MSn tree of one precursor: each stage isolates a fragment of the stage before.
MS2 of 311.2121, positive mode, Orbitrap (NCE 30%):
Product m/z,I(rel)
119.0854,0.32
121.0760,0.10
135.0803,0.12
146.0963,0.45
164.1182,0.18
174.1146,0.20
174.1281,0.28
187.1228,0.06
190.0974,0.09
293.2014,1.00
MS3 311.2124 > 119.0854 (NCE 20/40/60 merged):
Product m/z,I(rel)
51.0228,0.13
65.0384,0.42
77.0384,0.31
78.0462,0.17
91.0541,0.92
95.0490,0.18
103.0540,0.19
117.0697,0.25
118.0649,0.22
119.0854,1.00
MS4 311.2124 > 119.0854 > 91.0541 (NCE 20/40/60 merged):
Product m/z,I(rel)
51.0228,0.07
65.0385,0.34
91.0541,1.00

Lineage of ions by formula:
C20H27N2O+ -(C11H16N2O)-> C9H11+ -(C2H4)-> C7H7+
The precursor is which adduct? [M+H]+
Give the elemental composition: C20H26N2O
Report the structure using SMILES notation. Cc1ccc(C(O)CN2CCN(c3ccccc3C)CC2)cc1
Compound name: 1-(4-METHYLPHENYL)-2-[4-(2-METHYLPHENYL)PIPERAZIN-1-YL]ETHAN-1-OL
